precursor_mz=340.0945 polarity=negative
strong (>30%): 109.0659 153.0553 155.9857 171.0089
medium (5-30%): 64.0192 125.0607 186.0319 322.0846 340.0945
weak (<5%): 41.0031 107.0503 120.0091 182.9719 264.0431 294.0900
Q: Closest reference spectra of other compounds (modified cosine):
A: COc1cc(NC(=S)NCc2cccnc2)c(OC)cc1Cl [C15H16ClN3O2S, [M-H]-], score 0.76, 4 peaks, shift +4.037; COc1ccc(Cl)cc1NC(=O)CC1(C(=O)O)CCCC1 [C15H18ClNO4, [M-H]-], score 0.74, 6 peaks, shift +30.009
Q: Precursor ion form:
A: [M-H]-
Q: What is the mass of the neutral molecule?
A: 341.1030
Q: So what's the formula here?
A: C16H20ClNO5
Q: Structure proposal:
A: O=C(O)C1CCCCC1C(=O)Nc1cc(OC)c(Cl)cc1OC
Q: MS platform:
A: Orbitrap ID-X, MSn scans merged into one pseudo-MS2
Q: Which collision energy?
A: NCE 20/30/40/60 merged
